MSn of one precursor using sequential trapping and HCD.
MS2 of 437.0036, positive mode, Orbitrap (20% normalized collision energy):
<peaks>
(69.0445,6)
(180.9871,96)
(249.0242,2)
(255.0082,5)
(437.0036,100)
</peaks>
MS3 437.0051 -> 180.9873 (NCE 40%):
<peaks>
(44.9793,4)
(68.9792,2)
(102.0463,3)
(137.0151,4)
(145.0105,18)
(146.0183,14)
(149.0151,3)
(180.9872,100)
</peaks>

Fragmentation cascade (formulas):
C20H16Cl3N2OS+ -(C11H10Cl2N2O)-> C9H6ClS+
- Precursor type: [M+H]+
- Candidate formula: C20H15Cl3N2OS
- Chemotaxonomic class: Organoheterocyclic compounds > Benzothiophenes > 1-benzothiophenes
- Predicted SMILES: Clc1ccc(C(Cn2ccnc2)OCc2csc3c(Cl)cccc23)c(Cl)c1
- Any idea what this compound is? Sertaconazole
